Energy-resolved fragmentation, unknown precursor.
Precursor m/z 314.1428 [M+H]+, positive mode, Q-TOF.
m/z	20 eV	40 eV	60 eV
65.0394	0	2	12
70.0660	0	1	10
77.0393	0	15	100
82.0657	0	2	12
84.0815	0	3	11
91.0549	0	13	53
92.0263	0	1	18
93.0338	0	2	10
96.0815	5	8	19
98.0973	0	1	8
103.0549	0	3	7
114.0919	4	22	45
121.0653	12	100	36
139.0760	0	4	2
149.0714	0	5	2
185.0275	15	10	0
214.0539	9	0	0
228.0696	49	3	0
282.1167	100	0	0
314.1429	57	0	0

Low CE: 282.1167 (C14H20NO3S+) most intense. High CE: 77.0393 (C6H5+) most intense.
- Fragment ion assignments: 282.1167 C14H20NO3S+, 228.0696 C10H14NO3S+, 185.0275 C8H9O3S+, 121.0653 C8H9O+, 114.0919 C6H12NO+, 96.0815 C6H10N+, 92.0263 C6H4O+, 91.0549 C7H7+
- Provide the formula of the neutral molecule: C15H23NO4S
- Suggested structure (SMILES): c1ccc(S(=O)(=O)N2CCCC(COC)C2)cc1OCC
